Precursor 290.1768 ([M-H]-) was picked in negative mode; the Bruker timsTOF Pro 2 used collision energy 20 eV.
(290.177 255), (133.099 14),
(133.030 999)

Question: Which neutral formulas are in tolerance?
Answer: C17H25NO3 (+2.2 ppm), C12H26ClN5O (+5.1 ppm), C15H22FN5 (-6.3 ppm), C10H22FN7O2 (+7.5 ppm); 9 CHNOPSFCl formulas within 10 ppm
Question: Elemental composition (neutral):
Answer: C17H25NO3
Question: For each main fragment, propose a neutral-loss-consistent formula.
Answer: 133.030 C8H5O2-
Question: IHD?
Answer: 6
Question: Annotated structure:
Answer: C(CO)N(CC1CCCCC1)C(=O)Cc1ccccc1O
